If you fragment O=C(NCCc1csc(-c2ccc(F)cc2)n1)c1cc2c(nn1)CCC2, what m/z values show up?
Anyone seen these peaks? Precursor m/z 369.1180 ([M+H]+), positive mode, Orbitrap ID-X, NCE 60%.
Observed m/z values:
44.9793	12
85.0105	100
92.0494	9
119.0603	9	C7H7N2+
121.0760	7	C7H9N2+
122.0400	5
206.0436	46	C11H9FNS+
